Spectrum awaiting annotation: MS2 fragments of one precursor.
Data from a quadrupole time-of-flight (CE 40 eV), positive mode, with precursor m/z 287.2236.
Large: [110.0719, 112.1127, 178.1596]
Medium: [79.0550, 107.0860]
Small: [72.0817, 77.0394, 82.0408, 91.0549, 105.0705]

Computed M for [M+H]+: 287.2236 - 1.0073 = 286.2163
How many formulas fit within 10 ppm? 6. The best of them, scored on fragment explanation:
C14H27FN4O -2.0 ppm, 97%
C17H26N4 +2.0 ppm, 100%
C14H30N4S -9.8 ppm, 97%
Note: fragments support C17H26N4 best. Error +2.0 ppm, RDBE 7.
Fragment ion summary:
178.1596 C12H20N+, loss of C5H7N3
112.1127 C7H14N+, loss of C10H13N3
110.0719 C5H8N3+, loss of C12H19N
107.0860 C8H11+, loss of C9H16N4
79.0550 C6H7+, loss of C11H20N4
77.0394 C6H5+, loss of C11H22N4
Fragment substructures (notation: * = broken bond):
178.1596 *C(NCC1CC2C=CC1C2)C(C)C
110.0719 *c1nnc2n1CCC2
107.0860 *CC1CC2C=CC1C2
79.0550 *CC1C=CC(*)C1
Formula C17H26N4 - structure CC(C)C(NCC1CC2C=CC1C2)c1nnc2n1CCC2.
Chiral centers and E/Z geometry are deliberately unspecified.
